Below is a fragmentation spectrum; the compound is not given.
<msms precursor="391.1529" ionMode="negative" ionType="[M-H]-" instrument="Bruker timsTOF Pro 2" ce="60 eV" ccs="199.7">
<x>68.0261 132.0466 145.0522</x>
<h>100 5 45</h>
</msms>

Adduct [M-H]- -> M = 391.1529 + 1.0073 = 392.1602 Da
Note: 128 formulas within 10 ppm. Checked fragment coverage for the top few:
C13H26F2N2O9 -1.2 ppm, 100%
C20H20N6O3 +1.2 ppm, 100%
C17H21FN6O4 -1.7 ppm, 100%
Result: C20H20N6O3 (+1.2 ppm, RDBE 14). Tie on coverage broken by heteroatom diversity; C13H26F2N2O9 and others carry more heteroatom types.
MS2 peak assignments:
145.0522 C7H5N4-, loss of C13H14N2O3
132.0466 C8H6NO-, loss of C12H13N5O2
68.0261 C2H2N3-, loss of C18H17N3O3
In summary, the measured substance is Cc1ccc(NC(=O)c2ccc(-n3cncn3)nc2)cc1C(=O)N1CCOCC1, of composition C20H20N6O3.
